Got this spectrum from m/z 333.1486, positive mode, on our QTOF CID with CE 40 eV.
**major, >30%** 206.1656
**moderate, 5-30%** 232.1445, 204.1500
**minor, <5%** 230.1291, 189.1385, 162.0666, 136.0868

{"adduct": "[M+H]+", "formula": "C17H21ClN4O", "smiles": "CC1CCN(c2ccc(CNC(=O)c3cc(Cl)c[nH]3)cn2)CC1"}
